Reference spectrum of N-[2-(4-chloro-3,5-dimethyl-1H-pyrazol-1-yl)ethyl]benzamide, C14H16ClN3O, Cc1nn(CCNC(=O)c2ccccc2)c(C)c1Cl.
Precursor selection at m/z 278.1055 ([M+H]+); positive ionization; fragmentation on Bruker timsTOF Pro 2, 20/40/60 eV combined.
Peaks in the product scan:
- Abundant (above 30% of base peak): 77.0386	105.0337	148.0762
- Less abundant (5-30%): 278.1058
- Low abundance (below 5%): 157.0532
